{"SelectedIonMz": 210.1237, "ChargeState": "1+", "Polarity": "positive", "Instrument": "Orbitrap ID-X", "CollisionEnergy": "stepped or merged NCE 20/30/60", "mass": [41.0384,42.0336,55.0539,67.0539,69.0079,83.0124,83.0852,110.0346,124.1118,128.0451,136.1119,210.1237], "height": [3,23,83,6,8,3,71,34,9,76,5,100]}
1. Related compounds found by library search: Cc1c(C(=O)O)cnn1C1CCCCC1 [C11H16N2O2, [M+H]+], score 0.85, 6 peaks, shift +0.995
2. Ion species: [M+H]+
3. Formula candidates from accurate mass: C10H15N3O2 (0.0 ppm), C5H16ClN7 (+4.1 ppm)
4. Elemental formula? C10H15N3O2
5. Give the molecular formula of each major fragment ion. 128.0451 C4H6N3O2+; 110.0346 C4H4N3O+; 83.0852 C6H11+; 67.0539 C5H7+; 55.0539 C4H7+
6. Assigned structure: Cc1c(C(=O)O)nnn1CC1CCCC1
